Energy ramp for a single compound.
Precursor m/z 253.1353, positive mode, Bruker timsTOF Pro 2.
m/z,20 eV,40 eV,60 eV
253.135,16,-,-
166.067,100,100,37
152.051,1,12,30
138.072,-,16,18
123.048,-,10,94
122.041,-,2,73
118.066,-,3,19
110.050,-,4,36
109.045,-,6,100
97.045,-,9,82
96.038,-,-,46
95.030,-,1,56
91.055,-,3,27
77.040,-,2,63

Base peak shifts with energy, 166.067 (C9H9FNO+) first, then 109.045 (C7H6F+) at the top of the ramp.
- Which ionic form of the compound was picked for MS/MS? [M+H]+
- Top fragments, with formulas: 166.067 C9H9FNO+, 152.051 C8H7FNO+, 138.072 C8H9FN+, 123.048 C7H6FN+, 122.041 C7H5FN+, 118.066 C8H8N+, 109.045 C7H6F+, 97.045 C6H6F+
- What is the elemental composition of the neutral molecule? C13H17FN2O2
- Proposed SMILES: CN(C)c1ccc(C(=O)NC2CC(O)C2)c(F)c1
